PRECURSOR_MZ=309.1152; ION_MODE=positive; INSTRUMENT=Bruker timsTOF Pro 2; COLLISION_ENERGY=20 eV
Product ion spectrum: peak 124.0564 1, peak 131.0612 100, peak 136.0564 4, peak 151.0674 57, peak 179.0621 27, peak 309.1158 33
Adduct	[M+H]+
Formula	C17H13FN4O
Smiles	Cc1ccc(-c2noc(CNc3ccc(C#N)cc3)n2)cc1F
Name	4-({[3-(3-fluoro-4-methylphenyl)-1,2,4-oxadiazol-5-yl]methyl}amino)benzonitrile
